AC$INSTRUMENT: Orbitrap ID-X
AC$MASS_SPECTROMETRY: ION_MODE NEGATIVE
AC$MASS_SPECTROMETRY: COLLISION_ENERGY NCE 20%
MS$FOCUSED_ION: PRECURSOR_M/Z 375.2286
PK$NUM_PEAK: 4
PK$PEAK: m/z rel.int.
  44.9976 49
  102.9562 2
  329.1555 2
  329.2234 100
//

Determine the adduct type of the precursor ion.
[M+HCOO]-
Determine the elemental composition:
C20H30N2O2
Formula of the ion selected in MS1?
C21H31N2O4-
Give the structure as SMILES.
CC(C)NC(=O)C1(c2ccc(NC(=O)C(C)C)cc2)CCCCC1
